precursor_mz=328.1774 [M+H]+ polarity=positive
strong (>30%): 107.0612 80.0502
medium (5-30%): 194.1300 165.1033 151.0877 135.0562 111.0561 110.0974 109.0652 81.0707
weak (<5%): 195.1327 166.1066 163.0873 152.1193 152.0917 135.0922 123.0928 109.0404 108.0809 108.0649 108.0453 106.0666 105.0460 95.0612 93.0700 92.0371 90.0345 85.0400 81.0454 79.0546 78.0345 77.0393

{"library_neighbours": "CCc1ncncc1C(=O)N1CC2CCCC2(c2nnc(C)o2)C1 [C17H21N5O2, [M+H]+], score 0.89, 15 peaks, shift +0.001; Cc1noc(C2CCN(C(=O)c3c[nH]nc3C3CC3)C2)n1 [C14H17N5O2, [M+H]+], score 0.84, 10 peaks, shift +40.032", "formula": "C17H21N5O2", "precursor_ion": "C17H22N5O2+", "fragments": "165.1033 C9H13N2O+, 135.0562 C7H7N2O+, 107.0612 C6H7N2+", "smiles": "Cc1nnc(C23CCCC2CN(C(=O)c2c[nH]nc2C2CC2)C3)o1", "instrument": "Bruker timsTOF Pro 2", "collision_energy": "60 eV", "ccs": "177.1"}
